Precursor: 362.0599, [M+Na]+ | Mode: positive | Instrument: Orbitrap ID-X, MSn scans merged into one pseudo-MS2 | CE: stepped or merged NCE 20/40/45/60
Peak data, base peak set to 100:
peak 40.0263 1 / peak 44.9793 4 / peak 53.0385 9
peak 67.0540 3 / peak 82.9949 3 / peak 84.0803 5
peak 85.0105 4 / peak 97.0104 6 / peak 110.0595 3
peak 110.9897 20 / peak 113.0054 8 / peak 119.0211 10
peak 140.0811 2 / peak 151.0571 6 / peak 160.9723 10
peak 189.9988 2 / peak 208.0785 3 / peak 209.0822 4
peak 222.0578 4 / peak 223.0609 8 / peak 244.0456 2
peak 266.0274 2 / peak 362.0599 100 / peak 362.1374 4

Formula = C14H17N3O3S2
Smiles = Cc1ccc(S(=O)(=O)N2CCCC(Oc3ncccn3)C2)s1
